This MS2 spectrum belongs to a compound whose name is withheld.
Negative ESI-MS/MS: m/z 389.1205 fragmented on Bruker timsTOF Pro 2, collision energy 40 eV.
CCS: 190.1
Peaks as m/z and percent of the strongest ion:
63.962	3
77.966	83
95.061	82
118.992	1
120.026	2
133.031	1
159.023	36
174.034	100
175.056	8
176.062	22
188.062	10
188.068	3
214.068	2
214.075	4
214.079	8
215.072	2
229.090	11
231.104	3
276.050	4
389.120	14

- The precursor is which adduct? [M-H]-
- Exact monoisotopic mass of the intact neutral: 390.1274
- Formula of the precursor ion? C17H18FN6O2S-
- Fragmentation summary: 174.034 C5H8N3O2S-; 95.061 C5H7N2-; 77.966 NO2S-
- Looking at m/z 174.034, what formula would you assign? C5H8N3O2S-
- Loss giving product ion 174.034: C12H10FN3
- Give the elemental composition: C17H19FN6O2S
- DBE: 11
- Please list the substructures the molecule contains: sulfonamide, benzene ring, pyrazole, aryl fluoride
- Resolved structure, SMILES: CCn1cc(S(=O)(=O)NC2CCc3nnc(-c4ccc(F)cc4)n3C2)cn1
